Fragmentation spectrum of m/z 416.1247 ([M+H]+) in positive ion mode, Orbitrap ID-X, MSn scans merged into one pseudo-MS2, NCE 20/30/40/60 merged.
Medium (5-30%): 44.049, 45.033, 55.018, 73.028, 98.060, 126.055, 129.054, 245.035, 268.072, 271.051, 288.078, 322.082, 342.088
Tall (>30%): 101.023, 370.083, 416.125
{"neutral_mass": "415.1177", "fragments": "370.083 C16H15F3N3O2S+, 342.088 C15H15F3N3OS+, 322.082 C15H14F2N3OS+, 73.028 C3H5O2+, 55.018 C3H3O+", "formula": "C18H20F3N3O3S", "rdbe": "9", "groups": "ester, amide, benzene ring, piperazine, thiazole, trifluoromethyl", "smiles": "CCOC(=O)CCC(=O)N1CCN(c2nc3c(C(F)(F)F)cccc3s2)CC1"}
